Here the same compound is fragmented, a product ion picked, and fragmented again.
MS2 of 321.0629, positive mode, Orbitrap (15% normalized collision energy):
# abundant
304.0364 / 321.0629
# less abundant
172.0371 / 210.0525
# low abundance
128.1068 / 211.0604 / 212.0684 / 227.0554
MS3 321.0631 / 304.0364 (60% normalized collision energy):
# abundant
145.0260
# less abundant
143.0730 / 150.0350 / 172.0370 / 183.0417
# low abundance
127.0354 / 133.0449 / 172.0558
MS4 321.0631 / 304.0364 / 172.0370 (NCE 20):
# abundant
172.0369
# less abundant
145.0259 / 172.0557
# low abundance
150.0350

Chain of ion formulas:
C11H12F3N4O2S+, minus H3N gives C11H9F3N3O2S+
adduct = [M+H]+
formula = C11H11F3N4O2S
smiles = NS(=O)(=O)CCc1cn(-c2ccccc2C(F)(F)F)nn1
